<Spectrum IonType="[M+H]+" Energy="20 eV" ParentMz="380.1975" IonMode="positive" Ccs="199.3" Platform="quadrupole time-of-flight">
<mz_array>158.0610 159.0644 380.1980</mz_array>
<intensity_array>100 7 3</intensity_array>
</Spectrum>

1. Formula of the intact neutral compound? C22H25N3O3
2. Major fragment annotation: 158.0610 C10H8NO+
3. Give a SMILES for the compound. Cc1cc(C(=O)NC2CCN(C(=O)c3cn(C)c4ccccc34)CC2)c(C)o1
